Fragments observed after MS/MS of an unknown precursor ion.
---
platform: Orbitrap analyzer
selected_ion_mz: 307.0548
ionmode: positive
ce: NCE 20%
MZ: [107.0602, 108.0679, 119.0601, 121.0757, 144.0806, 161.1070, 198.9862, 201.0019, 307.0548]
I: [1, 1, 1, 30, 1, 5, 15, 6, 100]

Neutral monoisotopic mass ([M+H]+): 307.0548 - 1.0073 = 306.0475 Da
Elemental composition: C13H15BrN4, -1.6 ppm, RDBE 8.
What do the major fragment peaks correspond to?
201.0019 C7H10BrN2+, loss of C6H6N2
198.9862 C7H8BrN2+, loss of C6H8N2
161.1070 C10H13N2+, loss of C3H3BrN2
121.0757 C7H9N2+, loss of C6H7BrN2
Fragmentation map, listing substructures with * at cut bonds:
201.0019 *CC(C*)Cn1cc(Br)cn1
198.9862 *CC(C*)Cn1cc(Br)cn1
161.1070 *CC1CN(Cc2ccccn2)C1
Spectrum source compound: Brc1cnn(CC2CN(Cc3ccccn3)C2)c1, C13H15BrN4.
Caveat: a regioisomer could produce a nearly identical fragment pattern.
